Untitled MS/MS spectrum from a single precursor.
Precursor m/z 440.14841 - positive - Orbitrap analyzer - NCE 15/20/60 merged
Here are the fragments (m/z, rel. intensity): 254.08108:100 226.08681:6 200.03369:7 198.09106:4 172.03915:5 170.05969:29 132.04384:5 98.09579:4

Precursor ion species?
[M+H]+
MolecularFormula:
C27H21NO5
What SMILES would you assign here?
O=C(OCC(=O)c1cccc2ccccc12)c1cccc(N2C(=O)C3CC=CCC3C2=O)c1
